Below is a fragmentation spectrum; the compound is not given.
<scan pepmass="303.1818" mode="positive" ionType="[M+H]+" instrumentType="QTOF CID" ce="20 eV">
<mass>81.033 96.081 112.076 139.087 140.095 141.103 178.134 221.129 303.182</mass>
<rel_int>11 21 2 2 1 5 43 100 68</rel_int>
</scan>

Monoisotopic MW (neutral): 302.1743. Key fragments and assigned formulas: 221.129 C12H17N2O2+, 178.134 C10H16N3+, 141.103 C7H13N2O+, 96.081 C6H10N+, 81.033 C5H5O+. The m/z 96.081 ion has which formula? C6H10N+. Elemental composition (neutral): C16H22N4O2. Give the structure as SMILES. Cc1cnn(CC2CCCN2CC(=O)NCc2ccco2)c1.
